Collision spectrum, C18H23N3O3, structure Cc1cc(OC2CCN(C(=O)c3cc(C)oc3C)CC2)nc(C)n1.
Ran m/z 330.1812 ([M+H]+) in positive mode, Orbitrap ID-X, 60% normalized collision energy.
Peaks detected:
67.0543 (47, C5H7+), 81.0336 (63, C5H5O+), 84.0445 (76, C4H6NO+), 123.0444 (999, C7H7O2+), 125.0713 (140, C6H9N2O+), 160.0762 (43, C10H10NO+), 188.0715 (56, C11H10NO2+), 220.0981 (64, C12H14NO3+)
